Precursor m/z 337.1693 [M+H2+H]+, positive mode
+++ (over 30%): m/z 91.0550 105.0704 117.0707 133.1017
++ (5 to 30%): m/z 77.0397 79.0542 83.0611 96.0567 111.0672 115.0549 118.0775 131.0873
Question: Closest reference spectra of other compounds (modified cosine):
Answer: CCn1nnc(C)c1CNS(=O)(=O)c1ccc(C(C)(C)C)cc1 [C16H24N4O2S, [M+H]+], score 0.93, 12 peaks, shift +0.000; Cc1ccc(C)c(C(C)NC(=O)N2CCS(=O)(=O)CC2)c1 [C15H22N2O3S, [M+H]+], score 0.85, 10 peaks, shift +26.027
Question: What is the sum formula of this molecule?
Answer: C18H23ClN2O2
Question: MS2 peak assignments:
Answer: 117.0707 C9H9+, 105.0704 C8H9+, 91.0550 C7H7+
Question: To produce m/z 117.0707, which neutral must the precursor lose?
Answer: C9H17ClN2O2
Question: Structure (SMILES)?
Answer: O=C(NCCC(=O)N1CCCCC1)C1CC1c1cccc(Cl)c1
Question: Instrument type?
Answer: Bruker timsTOF Pro 2
Question: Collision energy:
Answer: 60 eV
Question: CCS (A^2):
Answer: 185.2
